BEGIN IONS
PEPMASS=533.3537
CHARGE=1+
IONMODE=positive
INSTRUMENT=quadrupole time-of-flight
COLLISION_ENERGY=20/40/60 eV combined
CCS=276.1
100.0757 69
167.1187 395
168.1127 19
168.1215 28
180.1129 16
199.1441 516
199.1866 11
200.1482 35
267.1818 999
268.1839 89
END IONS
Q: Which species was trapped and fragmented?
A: [2M+H]+
Q: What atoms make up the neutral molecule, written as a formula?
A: C13H22N4O2
Q: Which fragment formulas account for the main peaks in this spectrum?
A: 267.1818 C13H23N4O2+, 199.1441 C10H19N2O2+, 167.1187 C9H15N2O+, 100.0757 C5H10NO+
Q: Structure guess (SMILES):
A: c1cnc(C2CC(OC)CN2CCC(=O)N(C)C)[nH]1
